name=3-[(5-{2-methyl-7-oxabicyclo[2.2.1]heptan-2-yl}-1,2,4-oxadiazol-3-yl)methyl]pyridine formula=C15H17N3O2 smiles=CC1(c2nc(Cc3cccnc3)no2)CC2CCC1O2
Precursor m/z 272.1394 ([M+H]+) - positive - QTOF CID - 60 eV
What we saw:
79.0423  202
90.0346  40
92.0503  360
93.0579  687
104.0502  58
118.0532  106
119.0610  999
135.0561  262
